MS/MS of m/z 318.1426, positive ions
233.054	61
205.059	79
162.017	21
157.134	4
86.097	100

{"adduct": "[M+H]+", "formula": "C14H18F3N3O2", "neutral_losses": "C5H11N (piperidine) to 233.054", "rdbe": "6", "groups": "amide, piperidine, trifluoromethyl", "name": "N-[(2S)-1-oxo-1-(piperidin-1-yl)propan-2-yl]-5-(trifluoromethyl)-1H-pyrrole-3-carboxamide", "smiles": "C1CCCCN1C(=O)C(C)NC(=O)c1c[nH]c(C(F)(F)F)c1", "instrument": "Bruker timsTOF Pro 2", "collision_energy": "20 eV", "ccs": "172.4"}
